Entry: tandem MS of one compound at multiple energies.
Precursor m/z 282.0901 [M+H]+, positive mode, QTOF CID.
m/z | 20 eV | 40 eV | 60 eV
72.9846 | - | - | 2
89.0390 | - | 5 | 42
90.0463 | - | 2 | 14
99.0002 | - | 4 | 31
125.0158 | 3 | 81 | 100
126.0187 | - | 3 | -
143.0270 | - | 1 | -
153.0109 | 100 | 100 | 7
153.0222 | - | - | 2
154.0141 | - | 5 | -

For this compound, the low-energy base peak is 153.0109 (C8H6ClO+) and the high-energy base peak is 125.0158 (C7H6Cl+).
Main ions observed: 153.0109 C8H6ClO+; 125.0158 C7H6Cl+; 90.0463 C7H6+; 89.0390 C7H5+
Elemental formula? C14H16ClNO3
Identify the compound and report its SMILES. COC(=O)CN(C(=O)c1ccc(Cl)c(C)c1)C1CC1
Identified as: methyl 2-[1-(4-chloro-3-methylphenyl)-N-cyclopropylformamido]acetate
